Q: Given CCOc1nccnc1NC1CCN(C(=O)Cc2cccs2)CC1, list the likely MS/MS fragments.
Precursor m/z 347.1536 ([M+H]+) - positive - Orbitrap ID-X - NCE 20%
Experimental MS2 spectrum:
84.080/308|125.005/43|138.037/33|140.082/41|152.082/49|166.032/89|192.137/96|208.079/338|223.155/94|319.122/69|347.153/999
